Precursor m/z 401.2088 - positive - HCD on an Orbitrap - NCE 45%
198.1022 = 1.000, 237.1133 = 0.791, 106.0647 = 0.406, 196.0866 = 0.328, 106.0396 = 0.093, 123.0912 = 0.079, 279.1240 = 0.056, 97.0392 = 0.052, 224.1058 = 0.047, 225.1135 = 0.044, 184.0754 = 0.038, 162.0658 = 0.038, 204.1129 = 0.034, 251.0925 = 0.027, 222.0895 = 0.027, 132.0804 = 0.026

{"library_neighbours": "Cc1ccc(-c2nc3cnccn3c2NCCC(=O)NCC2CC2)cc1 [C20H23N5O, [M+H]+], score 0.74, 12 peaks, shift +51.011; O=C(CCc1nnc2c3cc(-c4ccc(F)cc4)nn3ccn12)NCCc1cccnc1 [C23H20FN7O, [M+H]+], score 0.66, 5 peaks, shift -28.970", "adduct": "[M+H]+", "neutral_mass": "400.2012", "formula": "C23H24N6O", "fragments": "237.1133 C14H13N4+; 196.0866 C12H10N3+; 106.0647 C7H8N+", "smiles": "Cc1ccc(-c2nc3cnccn3c2NCCC(=O)NC(C)c2ccccn2)cc1"}
